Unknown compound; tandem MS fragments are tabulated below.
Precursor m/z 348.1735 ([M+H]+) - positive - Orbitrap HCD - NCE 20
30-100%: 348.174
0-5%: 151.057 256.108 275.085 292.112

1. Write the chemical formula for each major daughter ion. 292.112 C14H18N3O2S+, 275.085 C14H15N2O2S+
2. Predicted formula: C18H25N3O2S
3. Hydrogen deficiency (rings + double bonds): 8
4. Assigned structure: CCOc1ccc2nc(N3CCC(C(=O)NC(C)(C)C)C3)sc2c1
